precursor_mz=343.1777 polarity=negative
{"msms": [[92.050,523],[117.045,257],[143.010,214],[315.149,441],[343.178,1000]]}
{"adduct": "[M-H]-", "candidate_formulas": "C18H24N4O3 (+0.4 ppm), C11H21FN10O2 (+4.9 ppm), C18H29FO3S (+8.2 ppm), C13H30F2N4S2 (-8.8 ppm); 43 CHNOPSFCl formulas within 10 ppm", "formula": "C18H24N4O3", "precursor_ion": "C18H23N4O3-", "fragments": "315.149 C16H19N4O3-, 117.045 C7H5N2-, 92.050 C6H6N-", "name": "2-cyclobutyl-N-[(3S,4S)-4-[(1-ethyl-1H-pyrazol-4-yl)oxy]oxolan-3-yl]-1H-pyrrole-3-carboxamide", "smiles": "CCn1cc(OC2COCC2NC(=O)c2cc[nH]c2C2CCC2)cn1", "instrument": "Bruker timsTOF Pro 2", "collision_energy": "stepped 20/40/60 eV", "ccs": "191.9"}
